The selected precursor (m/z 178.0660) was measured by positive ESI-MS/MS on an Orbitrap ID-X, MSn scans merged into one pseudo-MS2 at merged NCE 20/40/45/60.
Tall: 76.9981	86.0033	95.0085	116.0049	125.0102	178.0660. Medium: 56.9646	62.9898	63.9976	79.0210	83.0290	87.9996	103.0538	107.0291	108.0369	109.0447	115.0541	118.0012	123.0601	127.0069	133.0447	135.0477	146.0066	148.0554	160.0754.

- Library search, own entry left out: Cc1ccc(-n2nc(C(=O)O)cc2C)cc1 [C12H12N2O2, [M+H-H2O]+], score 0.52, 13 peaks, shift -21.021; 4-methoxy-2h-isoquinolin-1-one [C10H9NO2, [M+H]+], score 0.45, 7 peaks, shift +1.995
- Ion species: [M+H-H2O]+
- Candidate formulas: C10H10FNO2 (-1.4 ppm), C5H11ClFN5 (+3.0 ppm), C13H9NO (+4.5 ppm)
- Molecular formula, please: C10H10FNO2
- Can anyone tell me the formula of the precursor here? C10H9FNO+
- SMILES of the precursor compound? O=C(O)c1ccc(F)c2c1CNCC2
